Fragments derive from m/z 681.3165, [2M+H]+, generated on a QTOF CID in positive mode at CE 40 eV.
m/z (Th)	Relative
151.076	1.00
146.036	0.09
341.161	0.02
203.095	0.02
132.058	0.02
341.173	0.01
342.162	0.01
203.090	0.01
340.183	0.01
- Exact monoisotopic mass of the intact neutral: 340.1535
- Formula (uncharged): C18H20N4O3
- Name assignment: N-[(3,4-dimethoxyphenyl)methyl]-N-ethyl-1H-1,2,3-benzotriazole-5-carboxamide
- Can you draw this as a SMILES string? C(c1ccc(OC)c(OC)c1)N(CC)C(=O)c1ccc2[nH]nnc2c1
